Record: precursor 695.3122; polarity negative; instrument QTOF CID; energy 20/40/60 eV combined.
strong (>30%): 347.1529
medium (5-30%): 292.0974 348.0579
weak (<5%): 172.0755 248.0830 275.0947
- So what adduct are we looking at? [2M-H]-
- Top-ranked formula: C20H20N4O2
- Peak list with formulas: 347.1529 C20H19N4O2-
- Which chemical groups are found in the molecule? amide, benzene ring
- Structure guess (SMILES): Cc1n[nH]c(-c2ccccc2NC(=O)c2ccc(OCC3CC3)cc2)n1
- Library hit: 4-(cyclopropylmethoxy)-N-[2-(3-methyl-1H-1,2,4-triazol-5-yl)phenyl]benzamide
